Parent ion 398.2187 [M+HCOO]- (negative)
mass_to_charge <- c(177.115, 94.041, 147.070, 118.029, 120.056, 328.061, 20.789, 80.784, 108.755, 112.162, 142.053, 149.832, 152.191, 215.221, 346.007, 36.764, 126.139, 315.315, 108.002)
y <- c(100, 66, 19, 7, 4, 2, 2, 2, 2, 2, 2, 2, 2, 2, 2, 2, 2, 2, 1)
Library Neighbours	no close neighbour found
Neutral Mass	353.2216
Candidate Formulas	C20H27N5O (-3.0 ppm), C13H32N5O4P (+3.7 ppm), C13H29F2N7S (+9.0 ppm); 23 CHNOPSFCl formulas within 10 ppm
Formula	C20H27N5O
Fragments	177.115 C9H13N4-, 120.056 C6H6N3-, 94.041 C4H4N3-
Groups	urea; benzene ring; piperidine
Smiles	CC(CCc1ccccc1)NC(=O)N1CCC(Nc2cccnn2)CC1
Instrument	Bruker timsTOF Pro 2
Collision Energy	60 eV
Ccs	201.5
